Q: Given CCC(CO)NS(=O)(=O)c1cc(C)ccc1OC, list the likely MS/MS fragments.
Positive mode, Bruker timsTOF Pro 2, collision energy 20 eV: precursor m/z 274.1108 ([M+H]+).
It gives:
strong (>30%): 185.0273 [C8H9O3S+]
medium (5-30%): 91.0544 [C7H7+] 93.0699 [C7H9+] 121.0653 [C8H9O+] 137.0601 187.0247
weak (<5%): 72.0810 [C4H10N+] 77.0383 [C6H5+] 123.0804 [C8H11O+] 202.0542 [C8H12NO3S+]
